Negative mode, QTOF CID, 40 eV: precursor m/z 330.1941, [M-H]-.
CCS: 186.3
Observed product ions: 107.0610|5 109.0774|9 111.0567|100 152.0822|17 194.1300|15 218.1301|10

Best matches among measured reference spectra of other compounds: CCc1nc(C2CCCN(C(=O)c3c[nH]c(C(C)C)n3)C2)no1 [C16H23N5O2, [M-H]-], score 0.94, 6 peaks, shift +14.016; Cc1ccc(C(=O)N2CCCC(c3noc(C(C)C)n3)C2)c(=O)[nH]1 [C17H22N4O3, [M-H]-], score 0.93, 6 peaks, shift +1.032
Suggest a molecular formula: C17H25N5O2
Which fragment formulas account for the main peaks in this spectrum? 194.1300 C10H16N3O-; 152.0822 C7H10N3O-; 111.0567 C5H7N2O-
Please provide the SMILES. CC(C)c1nc(C(=O)N2CCCC(c3noc(C(C)C)n3)C2)c[nH]1
